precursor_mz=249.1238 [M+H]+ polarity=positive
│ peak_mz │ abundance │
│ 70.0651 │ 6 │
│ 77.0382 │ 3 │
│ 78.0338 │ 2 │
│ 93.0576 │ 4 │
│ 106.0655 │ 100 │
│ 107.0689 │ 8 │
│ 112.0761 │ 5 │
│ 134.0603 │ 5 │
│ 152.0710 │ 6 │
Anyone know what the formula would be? C13H16N2O3. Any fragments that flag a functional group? 70.0651 = pyrrolinium (proline/pyrrolidine immonium). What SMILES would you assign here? O=C(O)C1CCCN1C(=O)CCc1ccncc1. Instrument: Bruker timsTOF Pro 2. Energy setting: 40 eV. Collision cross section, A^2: 155.5.
